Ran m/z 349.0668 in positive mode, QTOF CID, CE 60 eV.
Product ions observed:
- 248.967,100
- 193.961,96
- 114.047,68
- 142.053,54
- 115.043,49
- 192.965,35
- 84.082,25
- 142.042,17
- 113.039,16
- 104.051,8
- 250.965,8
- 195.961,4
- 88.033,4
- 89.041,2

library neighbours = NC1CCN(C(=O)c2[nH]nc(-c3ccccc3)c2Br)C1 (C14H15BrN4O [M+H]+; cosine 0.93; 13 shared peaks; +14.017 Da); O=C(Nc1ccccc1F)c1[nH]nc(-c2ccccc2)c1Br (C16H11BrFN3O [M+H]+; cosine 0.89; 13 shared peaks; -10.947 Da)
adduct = [M+H]+
formula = C15H17BrN4O
precursor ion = C15H18BrN4O+
fragments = 248.967 C10H6BrN2O+; 142.053 C9H6N2+; 84.082 C5H10N+
smiles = NC1CCCN(C(=O)c2[nH]nc(-c3ccccc3)c2Br)C1
name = 1-(4-bromo-3-phenyl-1H-pyrazole-5-carbonyl)piperidin-3-amine
